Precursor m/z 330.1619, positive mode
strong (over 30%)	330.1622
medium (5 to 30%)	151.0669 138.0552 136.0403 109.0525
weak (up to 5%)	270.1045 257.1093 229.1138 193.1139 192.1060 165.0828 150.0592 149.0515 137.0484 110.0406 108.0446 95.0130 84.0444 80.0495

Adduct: [M+H]+
Candidate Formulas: C9H22F2N7O2P (+1.7 ppm), C18H20FN3O2 (+2.0 ppm), C11H28N3O4PS (+2.5 ppm), C10H27N5O3S2 (-2.8 ppm), C8H18F3N9O2 (+3.2 ppm); 40 CHNOPSFCl formulas within 10 ppm
Formula: C18H20FN3O2
Name: 5-(7-fluoro-4-propyl-1,2,3,4-tetrahydroquinoxaline-1-carbonyl)-1-methyl-1,2-dihydropyridin-2-one
Smiles: CCCN1CCN(C(=O)c2ccc(=O)n(C)c2)c2cc(F)ccc21
Instrument: Bruker timsTOF Pro 2
Collision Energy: stepped 20/40/60 eV
Ccs: 179.7
